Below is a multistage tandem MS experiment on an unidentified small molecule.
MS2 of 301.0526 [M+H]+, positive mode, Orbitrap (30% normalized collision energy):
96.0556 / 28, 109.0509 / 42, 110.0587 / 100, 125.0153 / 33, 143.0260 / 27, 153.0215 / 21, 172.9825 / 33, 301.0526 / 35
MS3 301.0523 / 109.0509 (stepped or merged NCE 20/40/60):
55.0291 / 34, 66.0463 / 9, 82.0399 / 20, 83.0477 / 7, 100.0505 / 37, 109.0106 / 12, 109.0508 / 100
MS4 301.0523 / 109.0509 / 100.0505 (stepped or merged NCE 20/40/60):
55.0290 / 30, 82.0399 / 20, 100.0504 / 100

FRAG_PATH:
C11H14ClN4O2S+, minus C7H9ClO2S gives C4H5N4+
- Formula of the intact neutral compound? C11H13ClN4O2S
- Assigned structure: Cc1ccc(Cl)cc1S(=O)(=O)NCCc1ncn[nH]1
